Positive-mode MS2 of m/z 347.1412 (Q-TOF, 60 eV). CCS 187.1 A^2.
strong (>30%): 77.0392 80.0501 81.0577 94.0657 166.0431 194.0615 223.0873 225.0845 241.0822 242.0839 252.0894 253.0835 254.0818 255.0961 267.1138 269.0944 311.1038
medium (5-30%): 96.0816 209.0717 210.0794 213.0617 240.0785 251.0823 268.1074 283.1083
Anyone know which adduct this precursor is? [M+H]+
Which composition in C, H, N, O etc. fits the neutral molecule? C18H19FN2O4
Annotated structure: COc1cc(F)cc(OC)c1C=Cc1ncc(C(=O)O)c(C(C)C)n1
Which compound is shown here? 2-[2-(4-fluoro-2,6-dimethoxyphenyl)ethenyl]-4-(propan-2-yl)pyrimidine-5-carboxylic acid
